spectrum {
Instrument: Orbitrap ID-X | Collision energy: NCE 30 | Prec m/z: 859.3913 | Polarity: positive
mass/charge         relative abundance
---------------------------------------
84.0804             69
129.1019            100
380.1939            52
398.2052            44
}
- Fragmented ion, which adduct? [M+H]+
- So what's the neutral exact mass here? 858.3832
- Candidate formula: C33H54N12O15
- Write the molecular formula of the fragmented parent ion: C33H55N12O15+
- Total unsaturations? 13
- Annotated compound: Nonathymulin
- SMILES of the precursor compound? CC(NC(=O)C1CCC(=O)N1)C(=O)NC(CCCCN)C(=O)NC(CO)C(=O)NC(CCC(N)=O)C(=O)NCC(=O)NCC(=O)NC(CO)C(=O)NC(CC(N)=O)C(=O)O
